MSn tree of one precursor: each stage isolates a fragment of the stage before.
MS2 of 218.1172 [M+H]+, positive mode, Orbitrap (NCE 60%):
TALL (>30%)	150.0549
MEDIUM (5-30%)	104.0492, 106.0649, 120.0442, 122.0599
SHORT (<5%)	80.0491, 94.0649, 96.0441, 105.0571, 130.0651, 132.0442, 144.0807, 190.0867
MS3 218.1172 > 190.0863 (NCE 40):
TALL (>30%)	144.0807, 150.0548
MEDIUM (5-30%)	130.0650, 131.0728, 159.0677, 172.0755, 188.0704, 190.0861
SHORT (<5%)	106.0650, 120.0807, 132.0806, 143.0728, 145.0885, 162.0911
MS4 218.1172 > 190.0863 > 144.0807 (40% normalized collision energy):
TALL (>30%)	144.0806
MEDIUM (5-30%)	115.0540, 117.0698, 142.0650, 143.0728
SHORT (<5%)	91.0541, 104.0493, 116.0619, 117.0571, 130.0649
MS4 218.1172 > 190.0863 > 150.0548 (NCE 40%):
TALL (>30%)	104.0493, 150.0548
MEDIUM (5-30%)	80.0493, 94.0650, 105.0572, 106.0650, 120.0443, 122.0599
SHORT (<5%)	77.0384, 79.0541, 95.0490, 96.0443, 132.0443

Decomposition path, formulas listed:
C13H16NO2+ -(C2H4)-> C11H12NO2+ -(CH2O2)-> C10H10N+
C13H16NO2+ -(C2H4)-> C11H12NO2+ -(C3H4)-> C8H8NO2+
formula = C13H15NO2
smiles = O=C(O)C1(c2cccnc2)CC2(CCC2)C1
